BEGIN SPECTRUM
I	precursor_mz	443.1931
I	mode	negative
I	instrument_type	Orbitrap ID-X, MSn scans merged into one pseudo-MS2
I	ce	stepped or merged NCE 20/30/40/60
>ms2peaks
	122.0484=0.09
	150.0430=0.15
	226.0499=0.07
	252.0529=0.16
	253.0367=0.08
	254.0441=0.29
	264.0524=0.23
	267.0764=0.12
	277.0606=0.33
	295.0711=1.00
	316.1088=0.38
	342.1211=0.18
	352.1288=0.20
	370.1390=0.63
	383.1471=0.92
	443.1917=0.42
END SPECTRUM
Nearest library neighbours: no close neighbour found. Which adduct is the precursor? [M-H]-. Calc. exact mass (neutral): 444.2009. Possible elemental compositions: C22H28N4O6 (-1.1 ppm), C17H31F3N4O4S (-3.2 ppm), C20H33N2O7P (-4.9 ppm); 79 CHNOPSFCl formulas within 5 ppm. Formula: C22H28N4O6. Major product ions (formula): 370.1390 C19H20N3O5-; 352.1288 C19H18N3O4-; 342.1211 C18H18N2O5-; 316.1088 C19H14N3O2-; 295.0711 C16H11N2O4-; 277.0606 C16H9N2O3-; 267.0764 C15H11N2O3-; 254.0441 C14H8NO4-. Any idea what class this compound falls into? Anthracenes / Anthraquinones. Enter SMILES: O=C1c2c(O)ccc(O)c2C(=O)c2c(NCCNCCO)ccc(NCCNCCO)c21. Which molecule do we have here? mitoxantrone.
